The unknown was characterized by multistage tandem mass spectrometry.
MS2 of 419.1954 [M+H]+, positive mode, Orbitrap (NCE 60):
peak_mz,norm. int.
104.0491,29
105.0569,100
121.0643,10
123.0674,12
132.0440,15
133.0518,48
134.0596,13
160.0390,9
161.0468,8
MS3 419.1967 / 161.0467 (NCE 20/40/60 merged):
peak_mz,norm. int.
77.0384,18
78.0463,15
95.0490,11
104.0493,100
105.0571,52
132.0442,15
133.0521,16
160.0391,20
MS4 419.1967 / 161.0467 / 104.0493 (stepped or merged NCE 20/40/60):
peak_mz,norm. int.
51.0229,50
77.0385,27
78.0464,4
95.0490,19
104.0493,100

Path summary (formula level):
C25H27N2O4+, minus C16H20NO2 gives C9H7NO2+, minus C2HO2 gives C7H6N+
- Top-ranked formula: C25H26N2O4
- Top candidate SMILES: CCOc1ccccc1NC(=O)c1cccc(NC(=O)COc2c(C)cccc2C)c1
